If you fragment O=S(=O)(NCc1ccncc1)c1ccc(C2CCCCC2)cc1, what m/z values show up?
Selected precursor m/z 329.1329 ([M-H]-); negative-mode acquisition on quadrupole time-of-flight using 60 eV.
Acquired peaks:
78.035 100 C5H4N-
63.962 80 O2S-
159.119 22 C12H15-
159.115 19
175.112 12
132.056 10
175.115 9
64.971 7 HO2S-
140.999 7
132.063 5
77.966 5 NO2S-
223.086 5
